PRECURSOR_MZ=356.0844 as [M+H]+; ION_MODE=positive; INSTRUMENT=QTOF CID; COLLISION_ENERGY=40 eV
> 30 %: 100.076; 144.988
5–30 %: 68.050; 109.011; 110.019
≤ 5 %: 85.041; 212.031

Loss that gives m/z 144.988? C9H13N3O3
Which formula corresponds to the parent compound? C15H18ClN3O3S
Degree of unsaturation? 8
Substructures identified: amide; methoxy; pyrrolidine; thiophene; aryl chloride
Suggested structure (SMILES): COC1CC(c2nnc(C)o2)N(C(=O)C(C)c2ccc(Cl)s2)C1
